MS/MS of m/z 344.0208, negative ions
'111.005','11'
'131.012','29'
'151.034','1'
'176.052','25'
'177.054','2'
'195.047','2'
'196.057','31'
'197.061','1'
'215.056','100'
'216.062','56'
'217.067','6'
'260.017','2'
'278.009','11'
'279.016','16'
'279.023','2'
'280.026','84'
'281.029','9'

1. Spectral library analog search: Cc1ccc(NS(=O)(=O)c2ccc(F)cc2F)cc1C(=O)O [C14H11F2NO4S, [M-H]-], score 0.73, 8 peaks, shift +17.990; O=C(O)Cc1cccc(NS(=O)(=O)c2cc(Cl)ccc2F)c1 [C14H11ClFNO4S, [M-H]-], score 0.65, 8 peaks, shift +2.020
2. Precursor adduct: [M-H]-
3. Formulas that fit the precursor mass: C14H10F3NO4S (-0.5 ppm), C14H8ClN5O4 (+4.6 ppm), C7H15Cl2F2N3O6 (-7.3 ppm); 112 CHNOPSFCl formulas within 10 ppm
4. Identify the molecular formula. C14H10F3NO4S
5. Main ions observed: 278.009 C13H6F2NO2S-, 131.012 C6H2F3-, 111.005 C6HF2-
6. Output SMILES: O=C(O)Cc1cccc(NS(=O)(=O)c2c(F)cc(F)cc2F)c1
7. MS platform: Bruker timsTOF Pro 2
8. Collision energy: 40 eV
9. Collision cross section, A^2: 167.6
